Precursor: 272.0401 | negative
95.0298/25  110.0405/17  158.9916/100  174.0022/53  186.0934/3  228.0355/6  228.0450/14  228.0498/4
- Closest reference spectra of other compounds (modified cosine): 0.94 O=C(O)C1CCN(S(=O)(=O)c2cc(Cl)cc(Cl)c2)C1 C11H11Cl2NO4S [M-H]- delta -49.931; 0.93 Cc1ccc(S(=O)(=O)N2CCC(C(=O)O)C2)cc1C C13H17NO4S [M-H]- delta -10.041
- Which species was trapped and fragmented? [M-H]-
- Molecule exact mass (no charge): 273.0471
- Molecular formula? C11H12FNO4S
- Parent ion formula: C11H11FNO4S-
- Write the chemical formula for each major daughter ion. 228.0498 C10H11FNO2S-, 228.0355 C9H10NO4S-, 158.9916 C6H4FO2S-, 95.0298 C6H4F-
- Which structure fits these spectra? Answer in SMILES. O=C(O)C1CCN(S(=O)(=O)c2cccc(F)c2)C1
- Instrument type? Bruker timsTOF Pro 2
- CE: 40 eV
- CCS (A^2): 162.8
